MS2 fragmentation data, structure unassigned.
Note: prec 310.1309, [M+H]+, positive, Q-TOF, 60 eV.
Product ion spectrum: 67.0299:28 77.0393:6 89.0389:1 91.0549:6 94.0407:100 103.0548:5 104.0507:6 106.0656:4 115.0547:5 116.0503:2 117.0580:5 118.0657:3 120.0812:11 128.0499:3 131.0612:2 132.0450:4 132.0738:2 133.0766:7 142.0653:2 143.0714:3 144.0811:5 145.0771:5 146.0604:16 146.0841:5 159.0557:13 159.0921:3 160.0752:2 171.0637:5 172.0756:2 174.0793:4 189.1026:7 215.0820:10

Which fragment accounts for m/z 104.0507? C7H6N+
Diagnostic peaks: 77.0393 = phenyl
What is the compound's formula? C16H15N5O2
Report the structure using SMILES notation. Cc1coc(-c2cc(NC(=O)c3nccnc3N)ccc2C)n1
